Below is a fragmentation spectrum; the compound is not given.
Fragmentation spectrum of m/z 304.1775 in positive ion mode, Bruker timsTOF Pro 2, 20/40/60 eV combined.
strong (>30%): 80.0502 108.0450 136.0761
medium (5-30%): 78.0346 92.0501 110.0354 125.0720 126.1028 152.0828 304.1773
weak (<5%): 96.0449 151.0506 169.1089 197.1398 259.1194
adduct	[M+H]+
neutral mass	303.1695
formula	C15H21N5O2
groups	urea; pyridine; pyrazole
smiles	CCCn1cc(NC(=O)NCc2cccnc2OCC)cn1
